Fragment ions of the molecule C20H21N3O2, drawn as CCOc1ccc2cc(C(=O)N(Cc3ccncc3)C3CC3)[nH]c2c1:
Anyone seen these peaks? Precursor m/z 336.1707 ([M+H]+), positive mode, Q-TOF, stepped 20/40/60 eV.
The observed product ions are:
mass/charge: 80.0507,92.0506,93.0584,105.0349,106.0659,119.0614,132.0462,147.0924,149.1082,160.0402,188.0714,336.1713
Intensity: 4,6,15,13,4,36,10,30,19,13,33,100
Collision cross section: 194.9
